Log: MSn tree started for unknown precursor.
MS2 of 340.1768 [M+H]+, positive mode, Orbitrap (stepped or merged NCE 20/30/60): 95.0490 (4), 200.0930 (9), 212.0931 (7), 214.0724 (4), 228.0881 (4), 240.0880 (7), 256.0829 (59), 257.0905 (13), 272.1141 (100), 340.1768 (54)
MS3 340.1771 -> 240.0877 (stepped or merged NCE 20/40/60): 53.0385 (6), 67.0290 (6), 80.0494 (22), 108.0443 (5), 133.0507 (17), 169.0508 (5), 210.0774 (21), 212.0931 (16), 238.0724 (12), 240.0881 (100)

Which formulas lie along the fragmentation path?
C18H22N5O2+ -(C6H12O)-> C12H10N5O+
Formula	C18H21N5O2
Smiles	COc1ccc(Nc2ncnc3c2ncn3C)cc1OC1CCCC1
